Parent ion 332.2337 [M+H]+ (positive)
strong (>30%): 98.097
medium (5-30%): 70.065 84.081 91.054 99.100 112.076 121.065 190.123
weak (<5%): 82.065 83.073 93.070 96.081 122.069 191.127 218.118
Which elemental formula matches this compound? C19H29N3O2. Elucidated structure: CN1CCCC1CNCc1ccccc1OCC(=O)N1CCCC1. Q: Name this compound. 2-[2-({[(1-methylpyrrolidin-2-yl)methyl]amino}methyl)phenoxy]-1-(pyrrolidin-1-yl)ethan-1-one. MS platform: Bruker timsTOF Pro 2. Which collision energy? 40 eV. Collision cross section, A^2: 180.9.
